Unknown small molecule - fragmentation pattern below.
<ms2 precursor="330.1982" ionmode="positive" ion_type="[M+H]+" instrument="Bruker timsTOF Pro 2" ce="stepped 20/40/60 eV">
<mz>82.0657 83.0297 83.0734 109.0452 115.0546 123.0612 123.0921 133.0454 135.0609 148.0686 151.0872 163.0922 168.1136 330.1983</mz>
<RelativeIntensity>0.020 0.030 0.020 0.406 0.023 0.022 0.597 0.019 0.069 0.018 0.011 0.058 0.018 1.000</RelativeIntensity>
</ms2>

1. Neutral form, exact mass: 329.1903
2. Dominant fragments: 163.0922 C11H12F+, 135.0609 C9H8F+, 123.0921 C7H11N2+, 109.0452 C7H6F+
3. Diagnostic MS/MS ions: 109.0452 = fluorobenzyl
4. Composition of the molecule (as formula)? C19H24FN3O
5. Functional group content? amide, benzene ring, pyrazole, aryl fluoride
6. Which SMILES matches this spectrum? c1cc(CC2(CNC(=O)C(C)c3c(C)n[nH]c3C)CC2)ccc1F
